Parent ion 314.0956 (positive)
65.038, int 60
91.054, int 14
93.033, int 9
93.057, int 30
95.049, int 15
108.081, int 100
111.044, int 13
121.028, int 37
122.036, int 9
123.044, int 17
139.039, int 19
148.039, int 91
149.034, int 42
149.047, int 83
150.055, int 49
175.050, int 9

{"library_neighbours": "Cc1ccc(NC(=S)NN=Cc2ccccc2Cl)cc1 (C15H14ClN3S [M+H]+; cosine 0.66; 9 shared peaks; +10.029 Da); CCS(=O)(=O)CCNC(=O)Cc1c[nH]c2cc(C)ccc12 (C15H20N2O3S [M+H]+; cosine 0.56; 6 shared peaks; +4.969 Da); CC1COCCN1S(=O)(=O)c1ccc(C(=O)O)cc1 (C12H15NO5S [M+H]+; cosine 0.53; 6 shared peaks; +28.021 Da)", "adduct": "[M+H]+", "neutral_mass": "313.0885", "formula": "C16H15N3O2S", "fragments": "149.047 C8H7NO2+, 148.039 C8H6NO2+, 108.081 C7H10N+", "diagnostic_ions": "91.054 = benzyl/tropylium", "smiles": "Cc1cccc(NC(=S)NN=Cc2ccc3c(c2)OCO3)c1", "instrument": "Orbitrap ID-X", "collision_energy": "60% (normalized)"}
